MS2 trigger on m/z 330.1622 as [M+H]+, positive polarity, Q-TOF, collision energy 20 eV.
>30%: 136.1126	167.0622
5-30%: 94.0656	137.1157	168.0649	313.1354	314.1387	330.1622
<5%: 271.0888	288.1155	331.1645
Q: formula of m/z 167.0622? C8H8FN2O+
Mass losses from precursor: H3N (ammonia) to 313.1354
What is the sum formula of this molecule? C18H20FN3O2
Notes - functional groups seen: amide; aniline nitrogen; benzene ring; aryl fluoride
Propose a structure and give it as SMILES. CC(C)N(C(=O)CNc1ccc(F)c(C(N)=O)c1)c1ccccc1
